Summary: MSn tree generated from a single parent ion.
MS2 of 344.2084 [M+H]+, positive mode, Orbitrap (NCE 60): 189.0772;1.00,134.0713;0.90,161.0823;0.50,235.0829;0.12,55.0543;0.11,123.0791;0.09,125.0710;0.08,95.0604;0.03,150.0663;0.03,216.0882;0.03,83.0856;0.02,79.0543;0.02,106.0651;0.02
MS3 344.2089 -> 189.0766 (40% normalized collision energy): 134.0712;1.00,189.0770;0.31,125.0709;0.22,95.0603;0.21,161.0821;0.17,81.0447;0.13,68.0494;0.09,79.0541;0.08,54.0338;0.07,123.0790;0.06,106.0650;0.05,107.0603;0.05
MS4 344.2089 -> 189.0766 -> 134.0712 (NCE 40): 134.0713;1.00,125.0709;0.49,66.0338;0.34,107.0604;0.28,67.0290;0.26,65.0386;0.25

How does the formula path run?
C18H26N5O2+ -(C9H17NO)-> C9H9N4O+ -(C2HNO)-> C7H8N3+
- What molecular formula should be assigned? C18H25N5O2
- In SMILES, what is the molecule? CCN(C(=O)c1cc(=O)n(-c2nc(C)cc(C)n2)[nH]1)C1CCCCC1
